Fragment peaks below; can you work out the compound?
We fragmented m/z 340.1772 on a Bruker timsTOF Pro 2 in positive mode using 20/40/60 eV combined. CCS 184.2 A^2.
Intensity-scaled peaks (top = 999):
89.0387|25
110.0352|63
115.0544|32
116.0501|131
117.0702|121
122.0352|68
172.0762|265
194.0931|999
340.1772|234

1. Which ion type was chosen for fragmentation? [M+H]+
2. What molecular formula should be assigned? C18H21N5O2
3. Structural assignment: CN(Cc1ccc(C#N)cc1)C(=O)Nc1ccnn1CC1CCOC1
